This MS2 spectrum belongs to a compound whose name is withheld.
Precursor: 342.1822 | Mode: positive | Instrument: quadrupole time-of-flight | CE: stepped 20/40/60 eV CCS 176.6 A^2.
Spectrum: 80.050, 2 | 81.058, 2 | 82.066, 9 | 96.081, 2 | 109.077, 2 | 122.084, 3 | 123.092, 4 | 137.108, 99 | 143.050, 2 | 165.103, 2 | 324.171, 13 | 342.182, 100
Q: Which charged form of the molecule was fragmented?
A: [M+H]+
Q: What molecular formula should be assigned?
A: C19H23N3O3
Q: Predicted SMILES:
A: Cc1nn(C)c(C)c1C(C)C(=O)N1CCc2c(cccc2C(=O)O)C1
